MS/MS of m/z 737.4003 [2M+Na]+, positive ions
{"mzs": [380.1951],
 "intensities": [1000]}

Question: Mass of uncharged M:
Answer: 357.2052
Question: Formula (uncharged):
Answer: C20H27N3O3
Question: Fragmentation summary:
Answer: 380.1951 C20H27N3NaO3+
Question: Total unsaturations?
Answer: 9
Question: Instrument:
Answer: Bruker timsTOF Pro 2
Question: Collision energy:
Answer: 60 eV
Question: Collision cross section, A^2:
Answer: 275.4
